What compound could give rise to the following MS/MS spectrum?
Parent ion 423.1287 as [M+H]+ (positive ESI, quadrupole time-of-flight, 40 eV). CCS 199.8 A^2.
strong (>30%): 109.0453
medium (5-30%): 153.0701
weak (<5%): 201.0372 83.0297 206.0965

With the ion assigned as [M+H]+, the free molecule has mass 423.1287 - 1.0073 = 422.1214.
Note: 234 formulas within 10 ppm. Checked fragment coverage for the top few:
C20H13F3N8 -0.2 ppm, 100%
C22H19FN4O2S +0.4 ppm, 100%
C14H15FN10O5 +0.8 ppm, 100%
C22H16F6N2 -0.8 ppm, 100%
Explained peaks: C22H19FN4O2S ties C20H13F3N8. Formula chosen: C22H19FN4O2S (+0.4 ppm, RDBE 15).
Subformula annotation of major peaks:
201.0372 C12H9OS+, loss of C10H11FN4O
153.0701 C12H9+, loss of C10H11FN4O2S
109.0453 C7H6F+, loss of C15H14N4O2S; fluorobenzyl
Rough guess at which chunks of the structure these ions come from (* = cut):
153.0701 *c1cccc(-c2ccccc2)c1
109.0453 *Cc1cccc(F)c1
We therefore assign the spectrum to c1(S(=O)(=O)Nc2nnn(Cc3cccc(F)c3)c2C)cccc(-c2ccccc2)c1, a compound of formula C22H19FN4O2S.
